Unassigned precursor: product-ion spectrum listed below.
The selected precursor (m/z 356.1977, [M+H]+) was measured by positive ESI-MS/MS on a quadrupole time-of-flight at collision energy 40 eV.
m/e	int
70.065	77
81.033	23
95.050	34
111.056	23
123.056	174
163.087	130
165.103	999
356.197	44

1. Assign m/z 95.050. C6H7O+
2. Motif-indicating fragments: 70.065 = pyrrolinium (proline/pyrrolidine immonium)
3. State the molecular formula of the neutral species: C20H25N3O3
4. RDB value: 10
5. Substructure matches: amide; aniline nitrogen; pyridine; pyrrolidine; furan
6. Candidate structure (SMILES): C1C(Oc2cccnc2N2CCCC2)CCN1C(=O)CCc1ccoc1
